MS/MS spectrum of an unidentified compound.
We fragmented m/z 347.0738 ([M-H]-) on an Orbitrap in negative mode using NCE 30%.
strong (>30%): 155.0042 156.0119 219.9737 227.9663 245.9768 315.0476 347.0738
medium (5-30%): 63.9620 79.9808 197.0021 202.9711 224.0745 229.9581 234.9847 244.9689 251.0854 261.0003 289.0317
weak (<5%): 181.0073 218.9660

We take [M-H]-, so the intact neutral weighs 347.0738 + 1.0073 = 348.0811 Da.
Filtering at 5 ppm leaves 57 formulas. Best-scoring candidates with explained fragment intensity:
C15H17N4O2PS +0.3 ppm, 92%
C13H20N2O5S2 -0.8 ppm, 100%
C11H14F2N6O3S -1.5 ppm, 67%
C14H13FN6O2S +1.7 ppm, 67%
C12H18FN4O3PS -3.0 ppm, 67%
Taking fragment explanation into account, C13H20N2O5S2 ranks highest (-0.8 ppm; RDBE 5).
Explaining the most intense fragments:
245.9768 C7H6N2O4S2-, loss of C6H13O
227.9663 C7H4N2O3S2-, loss of C6H15O2
219.9737 C6H6NO4S2-, loss of C7H13NO
156.0119 C6H6NO2S-, loss of C7H13NO3S
155.0042 C6H5NO2S-, loss of C7H14NO3S
Substructures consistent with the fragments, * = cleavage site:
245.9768 *C(*)NS(=O)(=O)c1cccc(S(N)(=O)=O)c1
219.9737 *S(=O)(=O)c1cccc(S(N)(=O)=O)c1
156.0119 *c1cccc(S(N)(=O)=O)c1
155.0042 *c1cccc(S(N)(=O)=O)c1
Answer: C13H20N2O5S2, COC1CC(NS(=O)(=O)c2cccc(S(N)(=O)=O)c2)C1(C)C
